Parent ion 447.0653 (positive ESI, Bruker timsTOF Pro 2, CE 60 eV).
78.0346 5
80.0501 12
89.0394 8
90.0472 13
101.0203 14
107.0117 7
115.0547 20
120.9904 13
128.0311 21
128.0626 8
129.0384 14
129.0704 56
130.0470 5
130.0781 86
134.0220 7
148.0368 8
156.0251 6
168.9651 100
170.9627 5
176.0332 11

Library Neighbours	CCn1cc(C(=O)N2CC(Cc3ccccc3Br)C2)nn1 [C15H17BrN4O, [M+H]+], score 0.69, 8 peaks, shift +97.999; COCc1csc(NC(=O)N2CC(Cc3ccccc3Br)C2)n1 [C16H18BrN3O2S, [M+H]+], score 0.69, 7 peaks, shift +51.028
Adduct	[M+H]+
Neutral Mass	446.0565
Formula	C17H18BrF3N4O2
Smiles	O=C(NCC(CO)Cc1ccc(Br)cc1)c1nnn(C2CC2)c1C(F)(F)F
